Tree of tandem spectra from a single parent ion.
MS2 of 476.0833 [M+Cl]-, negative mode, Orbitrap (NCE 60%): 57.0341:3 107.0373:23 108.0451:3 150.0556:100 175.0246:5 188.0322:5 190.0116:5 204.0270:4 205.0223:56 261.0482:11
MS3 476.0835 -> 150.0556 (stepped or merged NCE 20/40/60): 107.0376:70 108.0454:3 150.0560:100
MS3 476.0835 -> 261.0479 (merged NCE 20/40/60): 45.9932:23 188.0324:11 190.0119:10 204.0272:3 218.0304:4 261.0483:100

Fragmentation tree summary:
C19H18ClF3N3O6- -(C11H10ClF3N2O4)-> C8H8NO2-
{"formula": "C19H18F3N3O6", "class": "Benzene and substituted derivatives / Anilides", "name": "Andarine", "smiles": "CC(=O)Nc1ccc(OCC(C)(O)C(=O)Nc2ccc([N+](=O)[O-])c(C(F)(F)F)c2)cc1"}
